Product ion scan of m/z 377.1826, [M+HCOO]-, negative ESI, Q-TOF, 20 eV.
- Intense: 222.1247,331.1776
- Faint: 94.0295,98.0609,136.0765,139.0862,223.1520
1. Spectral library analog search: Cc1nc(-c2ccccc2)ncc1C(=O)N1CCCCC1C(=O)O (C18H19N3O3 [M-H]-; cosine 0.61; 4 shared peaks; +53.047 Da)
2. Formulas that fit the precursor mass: C17H24N4O3 (-1.3 ppm), C12H27F3N4OS (-4.1 ppm), C14H25FN4O4 (-4.8 ppm), C9H25FN6O6 (+7.3 ppm), C13H28N6S2 (+8.2 ppm); 26 CHNOPSFCl formulas within 10 ppm
3. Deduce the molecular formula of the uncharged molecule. C17H24N4O3
4. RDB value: 8
5. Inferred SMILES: CCCOc1ccc(CNC(=O)N(C)Cc2c(C)noc2C)cn1
